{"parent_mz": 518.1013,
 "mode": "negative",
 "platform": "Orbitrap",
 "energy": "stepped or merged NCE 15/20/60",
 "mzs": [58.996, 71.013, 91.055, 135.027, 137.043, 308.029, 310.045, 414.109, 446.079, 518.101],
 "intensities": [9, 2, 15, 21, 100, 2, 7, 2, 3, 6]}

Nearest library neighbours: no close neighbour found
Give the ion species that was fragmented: [M-H]-
Deduce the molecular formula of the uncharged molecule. C29H26ClNO2S2
Annotated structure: O=C(O)CCSC(SCCc1ccccc1)c1ccc(C=Cc2ccnc3cc(Cl)ccc23)cc1
